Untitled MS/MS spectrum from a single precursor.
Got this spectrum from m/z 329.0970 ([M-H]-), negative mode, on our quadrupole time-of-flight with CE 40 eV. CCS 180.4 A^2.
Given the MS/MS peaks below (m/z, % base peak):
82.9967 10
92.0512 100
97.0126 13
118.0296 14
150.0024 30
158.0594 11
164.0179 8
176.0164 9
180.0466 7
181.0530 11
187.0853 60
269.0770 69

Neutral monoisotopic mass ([M-H]-): 329.0970 + 1.0073 = 330.1043 Da
Exam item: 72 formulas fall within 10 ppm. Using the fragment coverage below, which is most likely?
C17H18N2O3S +1.4 ppm, 100%
C14H19FN2O4S -2.1 ppm, 100%
C12H19ClN6OS +4.0 ppm, 98%
C11H19N6O2PS +4.5 ppm, 100%
Tie-break: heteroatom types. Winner C17H18N2O3S (+1.4 ppm, RDBE 10); runner-up C14H19FN2O4S needs more element kinds.
Consistent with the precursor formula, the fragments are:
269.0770 C15H13N2OS-, loss of C2H4O2
158.0594 C10H8NO-, loss of C7H9NO2S
150.0024 C7H4NOS-, loss of C10H13NO2
118.0296 C7H4NO-, loss of C10H13NO2S
97.0126 C5H5S-, loss of C12H12N2O3
92.0512 C6H6N-, loss of C11H11NO3S
82.9967 C4H3S-, loss of C13H14N2O3
Identified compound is 3-{[methyl(2-oxo-1-phenylpyrrolidin-3-yl)amino]methyl}thiophene-2-carboxylic acid; C17H18N2O3S; CN(Cc1ccsc1C(=O)O)C1CCN(c2ccccc2)C1=O
Stereo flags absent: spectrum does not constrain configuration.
